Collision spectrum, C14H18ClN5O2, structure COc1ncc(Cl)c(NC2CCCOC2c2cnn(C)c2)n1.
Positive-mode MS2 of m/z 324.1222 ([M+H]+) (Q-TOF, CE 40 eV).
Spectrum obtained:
strong (>30%): 160.0276 [C5H7ClN3O+] 95.0609 [C5H7N2+] 165.1027 [C9H13N2O+] 137.0713 [C7H9N2O+]
medium (5-30%): 143.0012 [C5H4ClN2O+] 109.0764 [C6H9N2+] 83.0610 [C4H7N2+] 135.0921 [C8H11N2+]
